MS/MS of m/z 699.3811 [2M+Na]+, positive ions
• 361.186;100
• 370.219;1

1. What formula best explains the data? C16H26N4O4
2. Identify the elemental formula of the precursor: C32H52N8NaO8+
3. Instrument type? Bruker timsTOF Pro 2
4. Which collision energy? 40 eV
5. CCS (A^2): 271.4
